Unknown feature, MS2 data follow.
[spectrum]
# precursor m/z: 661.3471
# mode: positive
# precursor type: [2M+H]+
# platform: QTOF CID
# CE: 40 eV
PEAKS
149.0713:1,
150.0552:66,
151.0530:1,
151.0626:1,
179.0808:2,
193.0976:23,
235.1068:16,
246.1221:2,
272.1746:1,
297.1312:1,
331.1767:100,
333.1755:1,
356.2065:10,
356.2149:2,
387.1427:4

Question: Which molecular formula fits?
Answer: C17H22N4O3
Question: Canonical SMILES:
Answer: COc1nc(C)ccc1C(=O)N1CCOCC1c1c(C)n[nH]c1C
